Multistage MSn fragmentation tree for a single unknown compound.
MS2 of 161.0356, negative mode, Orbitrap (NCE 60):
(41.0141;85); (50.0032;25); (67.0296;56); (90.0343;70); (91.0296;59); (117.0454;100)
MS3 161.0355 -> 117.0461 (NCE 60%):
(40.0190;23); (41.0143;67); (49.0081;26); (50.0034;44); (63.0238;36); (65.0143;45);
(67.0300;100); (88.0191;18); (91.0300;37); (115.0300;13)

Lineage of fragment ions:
C8H5N2O2- -(CO2)-> C7H5N2-
{"adduct": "[M-H]-", "formula": "C8H6N2O2", "smiles": "c12ccc(C(=O)O)cn1cnc2", "name": "Imidazo[1,5-a]pyridine-6-carboxylic acid"}
